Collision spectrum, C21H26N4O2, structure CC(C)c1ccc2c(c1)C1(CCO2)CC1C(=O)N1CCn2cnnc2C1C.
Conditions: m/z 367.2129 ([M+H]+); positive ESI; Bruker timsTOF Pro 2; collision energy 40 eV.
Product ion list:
139.0987/38 [C6H11N4+]  157.0653/10 [C11H9O+]  159.0814/32 [C11H11O+]  169.0656/12 [C12H9O+]  175.1129/11 [C12H15O+]  185.0603/9 [C12H9O2+]  187.0780/100 [C12H11O2+]  199.1124/25 [C14H15O+]  201.1279/14 [C14H17O+]  298.1810/9 [C19H24NO2+]  325.1667/13 [C18H21N4O2+]  367.2136/20 [C21H27N4O2+]
CCS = 187.1
